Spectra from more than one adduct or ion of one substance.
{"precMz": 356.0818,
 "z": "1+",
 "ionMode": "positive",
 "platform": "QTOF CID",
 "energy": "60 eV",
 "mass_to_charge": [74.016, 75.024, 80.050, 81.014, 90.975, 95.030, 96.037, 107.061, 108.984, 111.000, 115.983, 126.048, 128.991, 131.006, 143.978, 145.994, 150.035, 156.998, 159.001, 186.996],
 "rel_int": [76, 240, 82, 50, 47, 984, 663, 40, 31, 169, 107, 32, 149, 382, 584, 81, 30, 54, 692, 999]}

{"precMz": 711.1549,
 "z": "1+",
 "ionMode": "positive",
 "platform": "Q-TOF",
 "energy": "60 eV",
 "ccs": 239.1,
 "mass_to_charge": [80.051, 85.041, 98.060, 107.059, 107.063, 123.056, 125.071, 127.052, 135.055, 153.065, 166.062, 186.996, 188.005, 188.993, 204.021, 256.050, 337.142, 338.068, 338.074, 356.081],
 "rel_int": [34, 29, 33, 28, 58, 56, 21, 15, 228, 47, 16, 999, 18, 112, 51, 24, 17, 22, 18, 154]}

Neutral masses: 355.0745 from 356.0818 as [M+H]+; 355.0738 from 711.1549 as [2M+H]+.
Q: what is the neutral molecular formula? C15H15ClFN3O4
What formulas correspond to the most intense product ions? from the [M+H]+ precursor, 186.996 C8H5ClFO2+; 159.001 C7H5ClFO+; 131.006 C6H5ClF+; 96.037 C6H5F+; 95.030 C6H4F+
Annotated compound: 3-chloro-2-fluoro-5-methoxy-N-[(3S,4S)-4-(1H-pyrazol-4-yloxy)oxolan-3-yl]benzamide
Output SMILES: COc1cc(Cl)c(F)c(C(=O)NC2COCC2Oc2cn[nH]c2)c1
